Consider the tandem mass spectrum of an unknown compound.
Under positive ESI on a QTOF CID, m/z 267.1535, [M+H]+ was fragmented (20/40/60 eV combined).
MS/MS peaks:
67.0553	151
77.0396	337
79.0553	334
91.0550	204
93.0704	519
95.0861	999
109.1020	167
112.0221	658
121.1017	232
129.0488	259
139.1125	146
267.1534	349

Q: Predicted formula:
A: C14H22N2OS
Q: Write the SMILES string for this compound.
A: C(NC(C1CCOCC1)C1CC1)c1scnc1C
